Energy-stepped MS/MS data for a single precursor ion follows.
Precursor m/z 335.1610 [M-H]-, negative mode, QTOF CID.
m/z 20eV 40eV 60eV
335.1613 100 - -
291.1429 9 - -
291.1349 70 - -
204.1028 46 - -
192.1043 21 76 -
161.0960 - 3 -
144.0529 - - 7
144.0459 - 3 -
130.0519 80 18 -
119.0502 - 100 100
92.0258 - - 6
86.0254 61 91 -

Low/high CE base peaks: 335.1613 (C17H23N2O5-) / 119.0502 (C8H7O-).
FRAGMENTS	291.1349 C15H19N2O4-, 204.1028 C12H14NO2-, 192.1043 C11H14NO2-, 130.0519 C5H8NO3-, 119.0502 C8H7O-, 86.0254 C3H4NO2-
FORMULA	C17H24N2O5
SMILES	CCOc1ccc(CC(CNC(=O)C2COCCO2)C(N)=O)cc1
